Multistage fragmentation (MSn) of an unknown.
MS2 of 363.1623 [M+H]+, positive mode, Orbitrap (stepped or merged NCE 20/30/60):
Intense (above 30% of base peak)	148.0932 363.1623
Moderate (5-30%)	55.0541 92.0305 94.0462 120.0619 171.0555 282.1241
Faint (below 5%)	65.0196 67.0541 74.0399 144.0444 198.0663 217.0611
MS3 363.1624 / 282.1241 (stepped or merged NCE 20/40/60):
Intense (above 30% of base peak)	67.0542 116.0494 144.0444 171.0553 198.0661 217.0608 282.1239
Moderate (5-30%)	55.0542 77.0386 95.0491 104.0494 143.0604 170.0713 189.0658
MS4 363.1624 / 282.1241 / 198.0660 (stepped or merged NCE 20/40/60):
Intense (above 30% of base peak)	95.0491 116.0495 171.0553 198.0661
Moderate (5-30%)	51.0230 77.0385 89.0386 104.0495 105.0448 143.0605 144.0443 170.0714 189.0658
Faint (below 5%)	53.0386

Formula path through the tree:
C18H21F2N4O2+, minus C2H5F2N gives C16H16N3O2+, minus C5H8O gives C11H8N3O+
1. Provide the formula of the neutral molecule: C18H20F2N4O2
2. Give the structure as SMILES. O=C(NC1CCN(CC(F)F)CC1)c1cnc(Oc2ccccc2)cn1
